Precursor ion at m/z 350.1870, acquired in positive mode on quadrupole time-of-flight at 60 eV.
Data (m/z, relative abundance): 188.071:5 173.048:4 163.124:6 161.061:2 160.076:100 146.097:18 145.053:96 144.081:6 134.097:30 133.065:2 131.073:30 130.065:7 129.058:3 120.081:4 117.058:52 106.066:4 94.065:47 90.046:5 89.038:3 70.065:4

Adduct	[M+H]+
Formula	C21H23N3O2
Fragments	160.076 C10H10NO+; 145.053 C9H7NO+; 134.097 C9H12N+; 117.058 C8H7N+; 94.065 C6H8N+
Smiles	COc1ccc2[nH]cc(CC(=O)N3CCCC3c3cccc(C)n3)c2c1
